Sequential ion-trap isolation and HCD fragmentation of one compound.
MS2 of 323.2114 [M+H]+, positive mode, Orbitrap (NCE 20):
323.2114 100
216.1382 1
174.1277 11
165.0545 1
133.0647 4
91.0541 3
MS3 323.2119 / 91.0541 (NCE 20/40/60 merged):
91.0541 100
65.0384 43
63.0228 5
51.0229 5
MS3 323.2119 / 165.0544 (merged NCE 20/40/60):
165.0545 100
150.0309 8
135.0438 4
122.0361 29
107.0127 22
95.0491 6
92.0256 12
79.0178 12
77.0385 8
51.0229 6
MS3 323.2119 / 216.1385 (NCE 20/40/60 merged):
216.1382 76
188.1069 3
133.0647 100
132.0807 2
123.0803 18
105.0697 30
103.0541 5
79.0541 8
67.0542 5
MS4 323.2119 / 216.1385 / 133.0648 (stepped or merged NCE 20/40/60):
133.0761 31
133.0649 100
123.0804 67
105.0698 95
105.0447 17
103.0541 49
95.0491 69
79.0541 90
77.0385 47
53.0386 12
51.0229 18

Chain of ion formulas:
C21H27N2O+, minus C14H20N2O gives C7H7+
C21H27N2O+, minus C7H9N gives C14H18NO+, minus C5H9N gives C9H9O+
1. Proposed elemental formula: C21H26N2O
2. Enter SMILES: Cc1cc(C)cc(C(=O)NC2CCN(Cc3ccccc3)CC2)c1
